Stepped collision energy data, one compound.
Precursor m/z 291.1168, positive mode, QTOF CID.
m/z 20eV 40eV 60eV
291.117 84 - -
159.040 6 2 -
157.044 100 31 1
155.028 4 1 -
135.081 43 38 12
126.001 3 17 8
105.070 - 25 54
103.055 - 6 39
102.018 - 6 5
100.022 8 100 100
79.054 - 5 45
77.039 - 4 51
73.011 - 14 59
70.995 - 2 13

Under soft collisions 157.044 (C6H9N2OS+) leads; under hard collisions 100.022 (C4H6NS+) leads.
Ionization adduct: [M+H]+
Major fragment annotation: 157.044 C6H9N2OS+; 135.081 C9H11O+; 126.001 C5H4NOS+; 105.070 C8H9+; 103.055 C8H7+; 100.022 C4H6NS+; 79.054 C6H7+; 77.039 C6H5+
Empirical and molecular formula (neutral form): C15H18N2O2S
SMILES: c1(OC)ccccc1C(C)N(C)C(=O)c1scnc1C
Identify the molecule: N-[1-(2-methoxyphenyl)ethyl]-N,4-dimethyl-1,3-thiazole-5-carboxamide
